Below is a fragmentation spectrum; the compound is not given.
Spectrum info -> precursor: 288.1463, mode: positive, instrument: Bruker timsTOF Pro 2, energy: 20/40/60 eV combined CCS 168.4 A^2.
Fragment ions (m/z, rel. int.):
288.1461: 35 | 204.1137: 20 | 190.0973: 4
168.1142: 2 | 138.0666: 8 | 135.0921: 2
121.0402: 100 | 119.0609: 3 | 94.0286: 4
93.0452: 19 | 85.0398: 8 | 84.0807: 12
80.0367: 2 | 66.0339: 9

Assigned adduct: [M+H]+. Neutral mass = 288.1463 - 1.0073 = 287.1390 Da.
formula_candidates=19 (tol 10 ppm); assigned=C14H17N5O2; error=+2.8 ppm; rdbe=9
Assign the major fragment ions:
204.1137 C11H14N3O+, loss of C3H4N2O
121.0402 C6H5N2O+, loss of C8H13N3O
93.0452 C5H5N2+, loss of C9H13N3O2
84.0807 C5H10N+, loss of C9H8N4O2
66.0339 C4H4N+, loss of C10H14N4O2
Formula C14H17N5O2 - structure Cc1ncncc1C(=O)NC1CCCC1Oc1cn[nH]c1.
